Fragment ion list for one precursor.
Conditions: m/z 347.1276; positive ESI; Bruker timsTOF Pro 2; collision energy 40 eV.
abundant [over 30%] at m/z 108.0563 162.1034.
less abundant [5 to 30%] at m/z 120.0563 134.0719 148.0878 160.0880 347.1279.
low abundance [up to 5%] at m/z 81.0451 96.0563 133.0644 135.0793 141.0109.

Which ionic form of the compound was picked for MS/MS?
[M+H]+
Mass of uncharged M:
346.1197
Formula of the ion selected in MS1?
C17H20ClN4O2+
Peak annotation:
162.1034 C9H12N3+; 148.0878 C8H10N3+; 141.0109 C7H6ClO+; 134.0719 C7H8N3+; 120.0563 C6H6N3+; 108.0563 C5H6N3+; 81.0451 C4H5N2+
Propose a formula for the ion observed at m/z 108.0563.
C5H6N3+
Which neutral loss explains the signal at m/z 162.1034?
C8H8ClNO2
Identify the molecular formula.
C17H19ClN4O2
Rings/DBs:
10
Predicted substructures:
amide; aniline nitrogen; benzene ring; pyrrolidine; aryl chloride
Give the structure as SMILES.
O=C(COc1ccccc1Cl)NCC1CCCN1c1cccnn1
